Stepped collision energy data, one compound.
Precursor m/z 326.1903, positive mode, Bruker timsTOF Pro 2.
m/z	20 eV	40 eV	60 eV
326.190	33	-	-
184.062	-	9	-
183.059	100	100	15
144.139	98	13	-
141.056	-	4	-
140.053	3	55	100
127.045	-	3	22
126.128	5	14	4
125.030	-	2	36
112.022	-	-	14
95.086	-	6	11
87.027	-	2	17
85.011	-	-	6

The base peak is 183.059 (C8H11N2OS+) when the collision energy is low and 140.053 (C7H10NS+) when it is high.
{"adduct": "[M+H]+", "formula": "C16H27N3O2S", "smiles": "CCc1cnc(CCNC(=O)N(C)CC2CCCCC2O)s1"}
